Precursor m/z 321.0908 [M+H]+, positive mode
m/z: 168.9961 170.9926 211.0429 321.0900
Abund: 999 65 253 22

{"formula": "C15H16N2O4S", "precursor_ion": "C15H17N2O4S+", "fragments": "211.0429 C10H11O3S+, 168.9961 C7H5O3S+", "groups": "amide, sulfone, benzene ring, pyridine", "smiles": "CC(C)S(=O)(=O)c1ccccc1C(=O)Nc1cccnc1O", "name": "N-(2-hydroxypyridin-3-yl)-2-(propane-2-sulfonyl)benzamide", "instrument": "Bruker timsTOF Pro 2", "collision_energy": "20 eV", "ccs": "167.8"}
